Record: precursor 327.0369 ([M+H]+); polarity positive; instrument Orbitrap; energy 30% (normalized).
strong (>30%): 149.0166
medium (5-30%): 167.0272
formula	C15H10N4OS2
fragments	149.0166 C7H5N2S+
rdbe	13
smiles	O=c1nc(SCc2cccc3nsnc23)[nH]c2ccccc12
